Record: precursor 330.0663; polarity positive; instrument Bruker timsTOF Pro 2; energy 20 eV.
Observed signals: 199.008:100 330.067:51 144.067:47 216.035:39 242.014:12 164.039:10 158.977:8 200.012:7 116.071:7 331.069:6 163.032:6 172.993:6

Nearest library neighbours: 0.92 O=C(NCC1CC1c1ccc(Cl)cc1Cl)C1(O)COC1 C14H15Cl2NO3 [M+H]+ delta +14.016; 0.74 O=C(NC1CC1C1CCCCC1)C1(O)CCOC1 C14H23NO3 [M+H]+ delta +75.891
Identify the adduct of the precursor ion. [M+H]+
Formula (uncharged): C15H17Cl2NO3
Which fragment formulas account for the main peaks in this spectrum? 242.014 C11H10Cl2NO+, 216.035 C10H12Cl2N+, 199.008 C10H9Cl2+, 164.039 C10H9Cl+, 163.032 C10H8Cl+, 158.977 C7H5Cl2+, 144.067 C6H10NO3+, 116.071 C5H10NO2+
SMILES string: c1(C2CC2CNC(=O)C2(O)CCOC2)ccc(Cl)cc1Cl
Compound: rac-N-{[(1R,2R)-2-(2,4-dichlorophenyl)cyclopropyl]methyl}-3-hydroxyoxolane-3-carboxamide
